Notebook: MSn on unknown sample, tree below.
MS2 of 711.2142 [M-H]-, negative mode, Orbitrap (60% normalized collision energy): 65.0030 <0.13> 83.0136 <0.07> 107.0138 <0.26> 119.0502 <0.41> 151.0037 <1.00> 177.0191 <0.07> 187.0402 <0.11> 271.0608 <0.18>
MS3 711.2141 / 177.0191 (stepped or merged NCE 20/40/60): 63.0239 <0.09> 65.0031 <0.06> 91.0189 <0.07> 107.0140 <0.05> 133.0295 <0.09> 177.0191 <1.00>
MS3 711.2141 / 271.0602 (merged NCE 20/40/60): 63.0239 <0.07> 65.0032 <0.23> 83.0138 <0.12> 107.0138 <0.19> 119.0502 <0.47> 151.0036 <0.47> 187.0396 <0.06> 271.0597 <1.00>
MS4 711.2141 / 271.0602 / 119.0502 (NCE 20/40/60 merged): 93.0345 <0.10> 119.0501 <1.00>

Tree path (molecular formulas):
C32H39O18-, minus C23H34O14 gives C9H5O4-
C32H39O18-, minus C17H28O13 gives C15H11O5-, minus C7H4O4 gives C8H7O-
1. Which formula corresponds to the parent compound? C32H40O18
2. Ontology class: Phenylpropanoids and polyketides > Flavonoids > Flavonoid glycosides
3. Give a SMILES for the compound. CC1OC(OC2C(Oc3cc(O)c4c(c3)OC(c3ccc(O)cc3)CC4=O)OC(COC3OCC(O)C(O)C3O)C(O)C2O)C(O)C(O)C1O
4. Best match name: Theaflavanoside II
5. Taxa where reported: Camellia sinensis
